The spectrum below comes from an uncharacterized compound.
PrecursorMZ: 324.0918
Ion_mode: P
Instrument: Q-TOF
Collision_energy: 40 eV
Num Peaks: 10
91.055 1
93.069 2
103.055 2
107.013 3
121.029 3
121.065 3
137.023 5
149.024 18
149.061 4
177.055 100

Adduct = [M+H]+
Formula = C15H17NO5S
Smiles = O=C(NC1(C(=O)O)CCSC1)c1ccc2c(c1)OCCCO2
